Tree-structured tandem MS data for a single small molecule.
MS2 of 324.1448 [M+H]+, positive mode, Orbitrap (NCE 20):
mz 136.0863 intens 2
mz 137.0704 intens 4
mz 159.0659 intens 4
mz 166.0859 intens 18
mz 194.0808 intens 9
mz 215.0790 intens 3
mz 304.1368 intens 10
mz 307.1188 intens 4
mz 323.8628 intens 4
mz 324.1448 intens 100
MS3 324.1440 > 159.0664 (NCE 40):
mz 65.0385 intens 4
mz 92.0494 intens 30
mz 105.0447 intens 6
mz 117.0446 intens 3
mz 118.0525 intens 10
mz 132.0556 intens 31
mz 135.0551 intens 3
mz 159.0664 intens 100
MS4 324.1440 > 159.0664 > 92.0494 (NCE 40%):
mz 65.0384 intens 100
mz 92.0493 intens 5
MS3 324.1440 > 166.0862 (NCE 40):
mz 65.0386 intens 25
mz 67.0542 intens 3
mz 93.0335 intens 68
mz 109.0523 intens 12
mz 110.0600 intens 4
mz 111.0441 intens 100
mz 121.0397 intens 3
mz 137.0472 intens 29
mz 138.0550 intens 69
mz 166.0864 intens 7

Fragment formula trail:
C17H18N5O2+ -(C9H11NO2)-> C8H7N4+
FORMULA	C17H17N5O2
SMILES	CCOc1cc(C2N=C(N)Nc3nc4ccccc4n32)ccc1O
